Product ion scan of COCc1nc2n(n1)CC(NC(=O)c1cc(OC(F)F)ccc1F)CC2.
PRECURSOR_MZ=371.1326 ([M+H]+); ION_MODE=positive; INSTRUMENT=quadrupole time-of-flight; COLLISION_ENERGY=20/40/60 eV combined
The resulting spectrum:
134.072:100[C7H8N3+] 189.017:8[C8H4F3O2+] 339.107:23[C15H14F3N4O2+] 371.133:30[C16H18F3N4O3+]
